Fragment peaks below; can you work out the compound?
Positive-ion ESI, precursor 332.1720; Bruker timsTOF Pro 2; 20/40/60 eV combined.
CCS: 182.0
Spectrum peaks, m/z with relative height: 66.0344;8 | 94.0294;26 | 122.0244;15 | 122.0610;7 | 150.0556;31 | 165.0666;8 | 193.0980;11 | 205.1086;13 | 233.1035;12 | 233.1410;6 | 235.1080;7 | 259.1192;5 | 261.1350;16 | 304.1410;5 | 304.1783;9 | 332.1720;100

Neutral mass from [M+H]+: 332.1720 - 1.0073 = 331.1647 Da.
Exam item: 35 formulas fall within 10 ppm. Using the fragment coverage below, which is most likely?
C16H21N5O3 +0.9 ppm, 100%
C11H22ClN9O +3.4 ppm, 93%
C10H22N9O2P +4.0 ppm, 100%
C14H26N3O4P -4.1 ppm, 96%
C14H20F3N5O +8.2 ppm, 100%
Tied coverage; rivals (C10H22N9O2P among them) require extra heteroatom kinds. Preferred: C16H21N5O3, +0.9 ppm, RDBE 9.
Consistent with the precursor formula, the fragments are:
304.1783 C15H22N5O2+, loss of carbon monoxide (CO)
235.1080 C12H15N2O3+, loss of C4H7N3
193.0980 C10H13N2O2+, loss of C6H9N3O
165.0666 C8H9N2O2+, loss of C8H13N3O
150.0556 C8H8NO2+, loss of C8H14N4O
122.0610 C7H8NO+, loss of C9H14N4O2
122.0244 C6H4NO2+, loss of C10H18N4O
94.0294 C5H4NO+, loss of C11H18N4O2
66.0344 C4H4N+, loss of C12H18N4O3
Fragment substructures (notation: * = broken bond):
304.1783 *CN(CC(*)c1nc(CC)n[nH]1)C(=O)c1ccnc(OCC)c1
235.1080 *C1CN(C(=O)c2ccnc(OCC)c2)CCO1
165.0666 *N(*)C(=O)c1ccnc(OCC)c1
150.0556 *C(=O)c1ccnc(OCC)c1
Final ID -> CCOc1cc(C(=O)N2CCOC(c3nc(CC)n[nH]3)C2)ccn1 | C16H21N5O3
